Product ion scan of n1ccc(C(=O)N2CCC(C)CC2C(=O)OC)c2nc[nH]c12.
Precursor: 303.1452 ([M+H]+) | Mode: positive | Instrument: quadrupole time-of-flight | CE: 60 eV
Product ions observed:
91.0299:117  98.0973:29[C6H12N+]  118.0406:1000[C6H4N3+]  120.0561:32[C6H6N3+]  146.0358:191[C7H4N3O+]
